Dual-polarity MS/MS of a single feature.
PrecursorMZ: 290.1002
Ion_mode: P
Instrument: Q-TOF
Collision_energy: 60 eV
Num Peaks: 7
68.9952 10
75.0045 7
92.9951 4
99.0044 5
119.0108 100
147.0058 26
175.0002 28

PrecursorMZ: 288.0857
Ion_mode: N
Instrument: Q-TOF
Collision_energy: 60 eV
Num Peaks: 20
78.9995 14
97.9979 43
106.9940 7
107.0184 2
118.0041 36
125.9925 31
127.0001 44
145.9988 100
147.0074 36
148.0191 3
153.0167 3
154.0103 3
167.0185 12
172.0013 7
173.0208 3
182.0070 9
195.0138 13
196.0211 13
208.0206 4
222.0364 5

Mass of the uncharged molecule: 289.0929 from 290.1002 as [M+H]+; 289.0930 from 288.0857 as [M-H]-.
1. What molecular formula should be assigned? C13H14F3NO3
2. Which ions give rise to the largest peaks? from the [M-H]- precursor, 195.0138 C9H3F2NO2-; 147.0074 C6H2F3O-; 145.9988 C6HF3O-; 127.0001 C6HF2O-; 118.0041 C5HF3-
3. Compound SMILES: O1CCC(C)N(C(=O)c2cc(F)c(F)c(O)c2F)CC1
